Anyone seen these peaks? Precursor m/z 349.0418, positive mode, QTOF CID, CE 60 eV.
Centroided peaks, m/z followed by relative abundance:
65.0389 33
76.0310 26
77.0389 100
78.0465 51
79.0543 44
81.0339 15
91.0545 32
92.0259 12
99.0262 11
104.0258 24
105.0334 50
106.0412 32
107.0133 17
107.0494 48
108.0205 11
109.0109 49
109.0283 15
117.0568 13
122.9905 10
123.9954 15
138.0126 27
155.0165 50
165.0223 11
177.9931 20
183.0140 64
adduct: [M+H]+
formula: C16H13ClN2O3S
name: N-(5-chloro-2-cyanophenyl)-3-methanesulfonyl-N-methylbenzamide
smiles: c1(C#N)ccc(Cl)cc1N(C)C(=O)c1cccc(S(C)(=O)=O)c1
